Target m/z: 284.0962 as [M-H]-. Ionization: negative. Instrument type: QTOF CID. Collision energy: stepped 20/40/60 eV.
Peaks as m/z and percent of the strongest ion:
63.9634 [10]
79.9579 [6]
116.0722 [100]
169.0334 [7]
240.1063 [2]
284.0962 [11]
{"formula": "C13H19NO4S", "smiles": "CCCN(CC(=O)O)S(=O)(=O)Cc1ccc(C)cc1"}
